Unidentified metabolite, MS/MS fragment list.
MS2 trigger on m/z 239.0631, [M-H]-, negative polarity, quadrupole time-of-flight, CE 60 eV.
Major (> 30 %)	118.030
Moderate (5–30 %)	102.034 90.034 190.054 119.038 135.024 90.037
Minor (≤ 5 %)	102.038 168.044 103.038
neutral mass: 240.0699
precursor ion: C14H8FN2O-
formula: C14H9FN2O
rdbe: 11
smiles: N#Cc1cccc(C(=O)Nc2ccccc2F)c1
